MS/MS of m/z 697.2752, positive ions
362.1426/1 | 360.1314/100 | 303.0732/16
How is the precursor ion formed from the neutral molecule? [2M+Na]+
Molecular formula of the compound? C19H19N3O3
Fragment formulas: 360.1314 C19H19N3NaO3+
Instrument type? Bruker timsTOF Pro 2
Which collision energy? 60 eV
CCS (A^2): 246.7
